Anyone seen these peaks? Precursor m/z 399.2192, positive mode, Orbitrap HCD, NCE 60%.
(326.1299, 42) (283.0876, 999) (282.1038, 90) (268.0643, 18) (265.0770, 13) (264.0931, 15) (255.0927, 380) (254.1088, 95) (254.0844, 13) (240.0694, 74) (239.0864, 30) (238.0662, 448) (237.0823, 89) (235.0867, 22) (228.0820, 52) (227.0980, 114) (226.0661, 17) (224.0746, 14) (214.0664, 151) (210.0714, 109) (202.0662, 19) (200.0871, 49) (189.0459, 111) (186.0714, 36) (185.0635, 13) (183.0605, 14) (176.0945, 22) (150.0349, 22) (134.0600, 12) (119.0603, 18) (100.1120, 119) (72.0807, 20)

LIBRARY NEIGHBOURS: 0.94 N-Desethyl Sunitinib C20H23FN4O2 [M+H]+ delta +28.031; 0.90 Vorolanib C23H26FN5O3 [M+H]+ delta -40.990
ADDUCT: [M+H]+
CANDIDATE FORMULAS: C16H35ClN4O3S (+0.2 ppm), C22H27FN4O2 (+0.3 ppm), C13H30N6O8 (-1.5 ppm), C14H31FN6O4S (+1.9 ppm), C19H28F2N4O3 (-2.6 ppm); 36 CHNOPSFCl formulas within 5 ppm
FORMULA: C22H27FN4O2
FRAGMENTS: 283.0876 C16H12FN2O2+, 255.0927 C15H12FN2O+, 238.0662 C15H9FNO+
RDBE: 11
CLASS: Organoheterocyclic compounds > Indoles and derivatives > Indolines
NAME: Sunitinib
SMILES: CCN(CC)CCNC(=O)c1c(C)[nH]c(C=C2C(=O)Nc3ccc(F)cc32)c1C
